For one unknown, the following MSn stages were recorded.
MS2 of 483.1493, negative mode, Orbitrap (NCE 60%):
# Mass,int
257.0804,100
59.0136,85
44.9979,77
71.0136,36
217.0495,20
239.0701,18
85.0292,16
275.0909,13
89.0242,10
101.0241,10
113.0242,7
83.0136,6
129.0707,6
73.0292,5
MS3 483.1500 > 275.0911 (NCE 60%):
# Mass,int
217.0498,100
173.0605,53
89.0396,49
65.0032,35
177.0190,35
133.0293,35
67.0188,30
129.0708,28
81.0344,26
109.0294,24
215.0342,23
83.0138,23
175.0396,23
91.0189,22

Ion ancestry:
C22H27O12- -(C7H12O7)-> C15H15O5-
Question: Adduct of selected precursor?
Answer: [M+HCOO]-
Question: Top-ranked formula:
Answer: C21H26O10
Question: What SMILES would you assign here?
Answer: Cc1cc(=O)c2c(O)c3c(cc2o1)OC(C(C)(C)OC1OC(CO)C(O)C(O)C1O)C3
Question: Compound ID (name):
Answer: Monnieriside g
